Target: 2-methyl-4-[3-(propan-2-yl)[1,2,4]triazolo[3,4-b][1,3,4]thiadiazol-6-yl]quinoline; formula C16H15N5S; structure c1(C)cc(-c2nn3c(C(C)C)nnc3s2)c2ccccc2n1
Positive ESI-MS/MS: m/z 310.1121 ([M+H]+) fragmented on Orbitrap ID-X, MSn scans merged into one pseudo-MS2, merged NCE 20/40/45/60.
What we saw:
strong (>30%): 187.045 310.112
medium (5-30%): 142.065 143.073 169.076 182.071 186.037 198.025
